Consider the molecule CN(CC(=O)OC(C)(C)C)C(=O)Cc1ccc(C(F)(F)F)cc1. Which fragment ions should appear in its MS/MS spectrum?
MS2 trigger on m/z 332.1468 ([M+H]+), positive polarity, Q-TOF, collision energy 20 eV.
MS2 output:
Dominant at m/z 90.056 [C3H8NO2+],276.085 [C12H13F3NO3+].
Intermediate at m/z 159.044,258.074 [C12H11F3NO2+].
CCS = 180.3
